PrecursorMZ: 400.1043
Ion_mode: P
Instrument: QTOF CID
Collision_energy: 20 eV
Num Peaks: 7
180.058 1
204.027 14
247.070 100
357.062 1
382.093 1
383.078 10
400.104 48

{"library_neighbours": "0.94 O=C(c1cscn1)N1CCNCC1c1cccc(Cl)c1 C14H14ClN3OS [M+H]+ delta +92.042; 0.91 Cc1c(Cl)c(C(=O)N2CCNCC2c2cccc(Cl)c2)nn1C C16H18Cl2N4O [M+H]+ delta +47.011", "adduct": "[M+H]+", "neutral_mass": "399.0961", "candidate_formulas": "C18H17ClF3N3O2 (+2.2 ppm), C9H21F3N5O5PS (+4.3 ppm), C15H18ClN5O6 (+6.2 ppm), C12H16F3N5O7 (-7.9 ppm); 174 CHNOPSFCl formulas within 10 ppm", "formula": "C18H17ClF3N3O2", "precursor_ion": "C18H18ClF3N3O2+", "fragments": "383.078 C18H15ClF3N2O2+; 204.027 C8H5F3NO2+", "smiles": "O=C(c1ccc(OCC(F)(F)F)nc1)N1CCNCC1c1cccc(Cl)c1"}
